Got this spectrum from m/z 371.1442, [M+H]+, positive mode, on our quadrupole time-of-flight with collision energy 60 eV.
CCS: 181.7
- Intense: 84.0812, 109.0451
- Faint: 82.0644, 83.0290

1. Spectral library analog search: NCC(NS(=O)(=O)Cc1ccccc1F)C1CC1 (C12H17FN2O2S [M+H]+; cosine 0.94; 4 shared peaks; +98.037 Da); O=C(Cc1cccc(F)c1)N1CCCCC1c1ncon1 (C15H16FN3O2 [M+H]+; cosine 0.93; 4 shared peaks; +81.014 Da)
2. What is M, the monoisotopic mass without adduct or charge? 370.1363
3. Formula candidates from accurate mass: C17H23FN2O4S (+1.8 ppm), C16H28ClFO4S (-3.1 ppm), C17H24ClFN4S (-6.8 ppm), C11H23ClF4N4O3 (-6.9 ppm); 105 CHNOPSFCl formulas within 10 ppm
4. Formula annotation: C17H23FN2O4S
5. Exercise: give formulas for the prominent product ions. 109.0451 C7H6F+, 84.0812 C5H10N+
6. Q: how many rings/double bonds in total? 7
7. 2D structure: O=C(Cc1cccc(F)c1)N1CCCC(S(=O)(=O)N2CCOCC2)C1
